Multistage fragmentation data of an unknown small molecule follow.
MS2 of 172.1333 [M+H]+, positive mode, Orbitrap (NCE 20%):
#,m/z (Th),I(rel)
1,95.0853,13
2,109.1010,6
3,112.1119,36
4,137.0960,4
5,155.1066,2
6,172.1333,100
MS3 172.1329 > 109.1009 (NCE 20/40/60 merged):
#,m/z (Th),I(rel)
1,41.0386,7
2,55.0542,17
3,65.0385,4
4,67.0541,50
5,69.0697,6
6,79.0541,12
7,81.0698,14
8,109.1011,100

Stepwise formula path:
C9H18NO2+ -(CH5NO2)-> C8H13+
Identify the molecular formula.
C9H17NO2
Compound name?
2-(2,5,5-trimethylpyrrolidin-2-yl)acetic acid
What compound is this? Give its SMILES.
OC(=O)CC1(C)CCC(C)(C)N1
